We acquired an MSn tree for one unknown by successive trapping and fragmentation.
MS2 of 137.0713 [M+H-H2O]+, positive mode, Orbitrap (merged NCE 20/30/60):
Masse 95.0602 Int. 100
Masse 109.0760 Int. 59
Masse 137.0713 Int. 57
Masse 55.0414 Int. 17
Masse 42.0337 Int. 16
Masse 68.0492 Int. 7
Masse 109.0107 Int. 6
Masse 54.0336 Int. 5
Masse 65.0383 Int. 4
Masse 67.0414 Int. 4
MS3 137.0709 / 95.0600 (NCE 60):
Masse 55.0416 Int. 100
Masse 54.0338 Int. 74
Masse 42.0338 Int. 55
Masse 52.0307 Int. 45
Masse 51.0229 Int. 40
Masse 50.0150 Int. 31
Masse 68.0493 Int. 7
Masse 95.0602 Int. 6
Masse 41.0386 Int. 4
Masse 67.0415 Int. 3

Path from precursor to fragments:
C7H9N2O+, minus C2H2O gives C5H7N2+
- Neutral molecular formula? C7H10N2O2
- Predicted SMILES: Cn1ccc(CCC(=O)O)n1
- Which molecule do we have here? 3-(1-methyl-1H-pyrazol-3-yl)propanoic acid
